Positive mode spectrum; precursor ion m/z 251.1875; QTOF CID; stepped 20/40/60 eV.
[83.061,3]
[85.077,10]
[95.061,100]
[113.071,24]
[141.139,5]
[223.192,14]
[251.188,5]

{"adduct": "[M+H]+", "formula": "C13H22N4O", "fragments": "223.192 C12H23N4+; 113.071 C5H9N2O+; 95.061 C5H7N2+", "smiles": "CC(C)CC1C(=O)NCCN1Cc1ccnn1C"}
